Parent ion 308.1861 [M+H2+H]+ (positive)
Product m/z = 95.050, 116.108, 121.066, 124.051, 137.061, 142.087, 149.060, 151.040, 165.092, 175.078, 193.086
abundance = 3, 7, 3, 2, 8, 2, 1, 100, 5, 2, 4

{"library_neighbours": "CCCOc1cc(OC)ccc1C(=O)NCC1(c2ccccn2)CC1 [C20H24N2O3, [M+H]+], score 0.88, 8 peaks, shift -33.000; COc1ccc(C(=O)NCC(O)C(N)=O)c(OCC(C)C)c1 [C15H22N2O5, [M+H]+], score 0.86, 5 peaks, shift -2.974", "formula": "C17H23NO4", "fragments": "193.086 C11H13O3+, 165.092 C10H13O2+, 151.040 C8H7O3+, 137.061 C8H9O2+", "smiles": "CCCOc1cc(OC)ccc1C(=O)N1CC(O)C2(CC2)C1", "instrument": "Bruker timsTOF Pro 2", "collision_energy": "40 eV", "ccs": "176.4"}
